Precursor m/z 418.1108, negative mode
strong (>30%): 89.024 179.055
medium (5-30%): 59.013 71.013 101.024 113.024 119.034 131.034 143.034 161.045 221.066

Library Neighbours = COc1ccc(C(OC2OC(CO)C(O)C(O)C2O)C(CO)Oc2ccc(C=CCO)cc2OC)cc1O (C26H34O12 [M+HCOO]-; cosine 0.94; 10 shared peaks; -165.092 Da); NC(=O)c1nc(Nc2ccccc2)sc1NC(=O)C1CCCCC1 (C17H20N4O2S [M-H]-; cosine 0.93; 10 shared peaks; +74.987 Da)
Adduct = [M+Cl]-
Formula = C14H25NO11
Class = Organooxygen compounds
Smiles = CC(=O)NC1C(O)OC(CO)C(OC2OC(CO)C(O)C(O)C2O)C1O
Name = N-acetyllactosamine
Instrument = Orbitrap ID-X
Collision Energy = NCE 30
